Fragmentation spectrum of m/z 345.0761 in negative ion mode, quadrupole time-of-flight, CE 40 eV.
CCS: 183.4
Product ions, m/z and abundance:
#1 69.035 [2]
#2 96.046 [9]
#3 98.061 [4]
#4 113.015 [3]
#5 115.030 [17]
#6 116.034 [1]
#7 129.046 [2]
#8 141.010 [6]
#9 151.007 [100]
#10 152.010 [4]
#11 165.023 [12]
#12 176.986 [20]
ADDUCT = [M-H]-
FORMULA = C16H15ClN4O3
SMILES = Cc1noc(C)c1CN(C)C(=O)C(=O)Nc1ccc(C#N)c(Cl)c1
